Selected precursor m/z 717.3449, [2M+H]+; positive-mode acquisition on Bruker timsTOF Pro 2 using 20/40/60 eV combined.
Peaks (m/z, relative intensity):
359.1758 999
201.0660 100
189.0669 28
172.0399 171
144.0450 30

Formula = C23H22N2O2
Groups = amide; benzene ring; pyridine; pyrrolidine
Smiles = c1(C(=O)N2CC(c3ccccc3)C3CCCC32)cc2ccccc2c(=O)[nH]1
